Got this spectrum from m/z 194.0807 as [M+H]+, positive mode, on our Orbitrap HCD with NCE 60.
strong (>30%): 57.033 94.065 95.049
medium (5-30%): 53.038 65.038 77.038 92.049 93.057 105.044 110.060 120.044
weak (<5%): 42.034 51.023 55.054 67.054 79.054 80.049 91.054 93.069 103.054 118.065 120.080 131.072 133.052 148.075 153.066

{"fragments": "110.060 C6H8NO+; 95.049 C6H7O+; 94.065 C6H8N+; 92.049 C6H6N+; 57.033 C3H5O+", "formula": "C10H11NO3", "smiles": "CCC(=O)Nc1cccc(C(=O)O)c1"}
